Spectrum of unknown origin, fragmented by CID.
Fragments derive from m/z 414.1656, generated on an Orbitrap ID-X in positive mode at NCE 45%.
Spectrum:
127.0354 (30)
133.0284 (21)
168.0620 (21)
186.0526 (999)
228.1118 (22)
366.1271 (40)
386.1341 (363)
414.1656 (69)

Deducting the [M+H]+ adduct from the precursor gives 414.1656 - 1.0073 = 413.1583 Da.
Taking C20H18F3N7 from the 67 candidates at 5 ppm (+1.8 ppm error, RDBE 14).
Diagnostic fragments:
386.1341 C18H15F3N7+, loss of ethylene (C2H4)
366.1271 C18H14F2N7+, loss of C2H5F
Output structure Cn1ncc(-c2nn(C)c3ncnc(N4CCC4)c23)c1-c1ccc(C(F)(F)F)cc1, formula C20H18F3N7.
